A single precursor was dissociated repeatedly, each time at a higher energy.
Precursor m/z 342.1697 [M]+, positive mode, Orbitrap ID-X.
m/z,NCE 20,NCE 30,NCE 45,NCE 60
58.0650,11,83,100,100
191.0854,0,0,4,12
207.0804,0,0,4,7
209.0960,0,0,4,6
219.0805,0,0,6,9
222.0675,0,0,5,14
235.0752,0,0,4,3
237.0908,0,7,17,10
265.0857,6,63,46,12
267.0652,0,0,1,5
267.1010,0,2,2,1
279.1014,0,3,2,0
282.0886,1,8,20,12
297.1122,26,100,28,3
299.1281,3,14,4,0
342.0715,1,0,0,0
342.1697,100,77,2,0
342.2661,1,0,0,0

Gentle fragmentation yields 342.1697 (C20H24NO4+) as the main ion, while stronger fragmentation makes 58.0650 (C3H8N+) the main ion.
What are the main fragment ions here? 299.1281 C18H19O4+, 297.1122 C18H17O4+, 282.0886 C17H14O4+, 265.0857 C17H13O3+, 237.0908 C16H13O2+, 222.0675 C15H10O2+, 58.0650 C3H8N+. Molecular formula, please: C20H24NO4+. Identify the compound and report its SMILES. COc1ccc2c(c1O)-c1c(O)c(OC)cc3c1C(C2)[N+](C)(C)CC3. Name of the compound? Magnoflorine.
